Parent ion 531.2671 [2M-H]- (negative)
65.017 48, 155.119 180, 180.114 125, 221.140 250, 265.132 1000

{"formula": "C12H18N4O3", "fragments": "265.132 C12H17N4O3-, 221.140 C11H17N4O-, 155.119 C8H15N2O-", "smiles": "CCC1C(C(=O)Nc2cc(C(=O)O)[nH]n2)CCN1C", "name": "rac-3-[(2R,3S)-2-ethyl-1-methylpyrrolidine-3-amido]-1H-pyrazole-5-carboxylic acid", "instrument": "Bruker timsTOF Pro 2", "collision_energy": "stepped 20/40/60 eV", "ccs": "242.9"}
